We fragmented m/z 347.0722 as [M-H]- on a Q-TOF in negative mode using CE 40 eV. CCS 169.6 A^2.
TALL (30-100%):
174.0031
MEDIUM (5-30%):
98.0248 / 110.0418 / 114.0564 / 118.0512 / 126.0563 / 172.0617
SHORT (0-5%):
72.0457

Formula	C13H17FN2O6S
Smiles	CC(O)(CNC(=O)CCNS(=O)(=O)c1ccc(F)cc1)C(=O)O
